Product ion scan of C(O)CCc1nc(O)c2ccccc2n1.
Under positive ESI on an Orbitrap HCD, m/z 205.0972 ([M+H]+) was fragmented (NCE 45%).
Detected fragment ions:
187.0864:999[C11H11N2O+] 120.0441:110 170.0599:89[C11H8NO+] 144.0806:86 146.0598:77 169.0759:54[C11H9N2+] 188.0705:51[C11H10NO2+] 92.0492:49 68.0492:46 144.0442:45[C9H6NO+] 142.0649:44[C10H8N+] 205.0971:40[C11H13N2O2+]
